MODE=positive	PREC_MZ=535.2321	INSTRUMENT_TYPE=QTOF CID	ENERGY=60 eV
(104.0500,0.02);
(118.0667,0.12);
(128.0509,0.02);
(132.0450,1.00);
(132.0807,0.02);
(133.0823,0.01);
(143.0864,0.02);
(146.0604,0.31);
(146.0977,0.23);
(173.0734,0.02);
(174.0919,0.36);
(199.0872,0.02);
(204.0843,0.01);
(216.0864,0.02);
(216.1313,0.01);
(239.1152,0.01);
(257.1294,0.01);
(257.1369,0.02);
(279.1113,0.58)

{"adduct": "[2M+Na]+", "formula": "C15H16N2O2", "groups": "amide, benzene ring", "smiles": "Cc1cc(C(=O)N2c3ccccc3CCC2C)no1"}
